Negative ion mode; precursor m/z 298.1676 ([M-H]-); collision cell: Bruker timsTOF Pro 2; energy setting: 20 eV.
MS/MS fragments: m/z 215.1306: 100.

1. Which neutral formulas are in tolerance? C16H21N5O (+0.9 ppm), C14H26N3O2P (-4.6 ppm), C15H25NO5 (+5.4 ppm), C10H23F2N5O3 (-6.8 ppm), C12H27ClFN3O2 (-9.0 ppm); 17 CHNOPSFCl formulas within 10 ppm
2. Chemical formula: C16H21N5O
3. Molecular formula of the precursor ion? C16H20N5O-
4. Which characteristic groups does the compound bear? urea; benzene ring; imidazole
5. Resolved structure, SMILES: O=C(NC1CC1)N1CCCN(c2nc3ccccc3[nH]2)CC1
